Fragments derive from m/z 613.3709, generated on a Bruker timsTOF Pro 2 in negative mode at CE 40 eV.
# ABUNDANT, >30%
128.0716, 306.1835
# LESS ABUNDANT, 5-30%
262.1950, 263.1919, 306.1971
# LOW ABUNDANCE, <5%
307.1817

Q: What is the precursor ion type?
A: [2M-H]-
Q: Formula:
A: C16H25N3O3
Q: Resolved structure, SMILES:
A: CCc1nn(C)c(CC)c1CC(=O)N1CC(C)C(C(=O)O)C1
